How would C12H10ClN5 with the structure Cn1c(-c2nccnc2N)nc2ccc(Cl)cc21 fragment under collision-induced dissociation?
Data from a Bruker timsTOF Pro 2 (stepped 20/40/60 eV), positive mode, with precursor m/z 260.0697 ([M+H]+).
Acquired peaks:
BEGIN PEAKS
152.0144 5 "C7H5ClN2+"
165.0218 7 "C8H6ClN2+"
167.0376 9 "C8H8ClN2+"
179.0376 6
204.0328 14
233.0593 7
260.0709 100 "C12H11ClN5+"
END PEAKS
